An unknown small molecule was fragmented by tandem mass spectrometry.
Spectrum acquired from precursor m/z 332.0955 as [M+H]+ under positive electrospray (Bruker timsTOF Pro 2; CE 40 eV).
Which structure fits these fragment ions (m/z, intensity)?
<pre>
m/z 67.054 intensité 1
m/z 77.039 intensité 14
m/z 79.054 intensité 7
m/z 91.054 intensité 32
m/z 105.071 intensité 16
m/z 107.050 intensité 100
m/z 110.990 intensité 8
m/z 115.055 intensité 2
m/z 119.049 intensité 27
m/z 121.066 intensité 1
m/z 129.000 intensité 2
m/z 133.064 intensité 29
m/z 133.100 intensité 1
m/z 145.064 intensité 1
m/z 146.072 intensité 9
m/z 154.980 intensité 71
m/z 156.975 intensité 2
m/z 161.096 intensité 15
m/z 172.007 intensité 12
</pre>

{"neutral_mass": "331.0878", "formula": "C17H17NO4S", "groups": "carboxylic acid, amide, benzene ring, thiophene", "smiles": "c1cccc(OC2CCC2)c1CNC(=O)c1ccc(C(=O)O)s1", "name": "5-{[(2-cyclobutoxyphenyl)methyl]carbamoyl}thiophene-2-carboxylic acid"}
